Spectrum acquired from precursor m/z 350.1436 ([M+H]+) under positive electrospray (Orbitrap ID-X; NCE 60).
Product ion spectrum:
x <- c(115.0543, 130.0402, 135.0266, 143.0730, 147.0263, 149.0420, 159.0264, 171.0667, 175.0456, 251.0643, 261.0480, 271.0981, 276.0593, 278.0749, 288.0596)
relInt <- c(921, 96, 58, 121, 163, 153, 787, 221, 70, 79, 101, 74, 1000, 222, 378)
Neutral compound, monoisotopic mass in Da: 349.1361. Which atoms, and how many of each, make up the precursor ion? C19H20N5S+. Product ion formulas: 288.0596 C17H10N3S+; 171.0667 C9H7N4+; 159.0264 C10H7S+. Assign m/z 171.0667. C9H7N4+. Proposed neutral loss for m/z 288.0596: C2H10N2. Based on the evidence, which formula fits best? C19H19N5S. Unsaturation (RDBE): 13. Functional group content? tertiary amine; benzene ring; pyridine; thiophene; pyrimidine. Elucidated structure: CN(C)C(CNc1ncnc2cnccc12)c1csc2ccccc12.
